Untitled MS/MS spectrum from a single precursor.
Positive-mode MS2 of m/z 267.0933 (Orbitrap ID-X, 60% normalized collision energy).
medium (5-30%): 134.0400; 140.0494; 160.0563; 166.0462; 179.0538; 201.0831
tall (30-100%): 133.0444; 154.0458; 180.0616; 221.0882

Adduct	[M+H]+
Neutral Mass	266.0867
Precursor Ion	C13H13F2N2O2+
Formula	C13H12F2N2O2
Rdbe	8
Smiles	C(=O)(O)Cc1c(C)nn(-c2ccc(F)cc2F)c1C
